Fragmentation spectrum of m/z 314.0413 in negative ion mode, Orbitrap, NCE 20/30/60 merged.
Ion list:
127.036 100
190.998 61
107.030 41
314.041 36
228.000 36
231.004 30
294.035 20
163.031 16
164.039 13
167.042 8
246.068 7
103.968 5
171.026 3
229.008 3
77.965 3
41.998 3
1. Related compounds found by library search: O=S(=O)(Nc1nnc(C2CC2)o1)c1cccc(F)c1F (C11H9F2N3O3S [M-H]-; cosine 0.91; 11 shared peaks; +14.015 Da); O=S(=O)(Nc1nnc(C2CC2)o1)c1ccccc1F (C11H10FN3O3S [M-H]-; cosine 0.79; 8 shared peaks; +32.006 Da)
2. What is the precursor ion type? [M-H]-
3. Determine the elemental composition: C12H11F2N3O3S
4. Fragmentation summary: 294.035 C12H9FN3O3S-, 127.036 C7H5F2-, 107.030 C7H4F-
5. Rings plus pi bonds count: 8
6. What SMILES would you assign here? Cc1cc(F)c(S(=O)(=O)Nc2nnc(C3CC3)o2)cc1F
